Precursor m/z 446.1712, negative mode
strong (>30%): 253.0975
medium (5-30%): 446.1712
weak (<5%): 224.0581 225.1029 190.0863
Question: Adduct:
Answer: [M-H]-
Question: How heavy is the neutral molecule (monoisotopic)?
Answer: 447.1794
Question: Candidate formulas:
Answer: C20H26ClN7O3 (-0.2 ppm), C18H35Cl2NO7 (-1.3 ppm), C25H25N3O5 (-2.1 ppm), C31H23F2N (-3.1 ppm), C21H26F5N3S (+3.8 ppm); 95 CHNOPSFCl formulas within 5 ppm
Question: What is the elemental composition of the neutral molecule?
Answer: C25H25N3O5
Question: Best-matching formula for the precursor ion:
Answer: C25H24N3O5-
Question: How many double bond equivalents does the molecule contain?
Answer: 15
Question: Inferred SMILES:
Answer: CCN1C(=O)c2cc(NC(=O)NCc3ccc(OC)c(OC)c3)ccc2Oc2ccccc21
Question: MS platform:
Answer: Orbitrap ID-X
Question: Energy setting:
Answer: merged NCE 20/30/60
